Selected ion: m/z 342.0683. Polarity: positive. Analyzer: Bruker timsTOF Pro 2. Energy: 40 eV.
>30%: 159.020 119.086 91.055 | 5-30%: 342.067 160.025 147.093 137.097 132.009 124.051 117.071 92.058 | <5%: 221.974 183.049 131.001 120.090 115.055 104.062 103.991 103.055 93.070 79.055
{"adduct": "[M+H]+", "formula": "C14H16ClN3O3S", "smiles": "c1cc(CCC)ccc1S(=O)(=O)Nc1cnn(C)c(=O)c1Cl"}
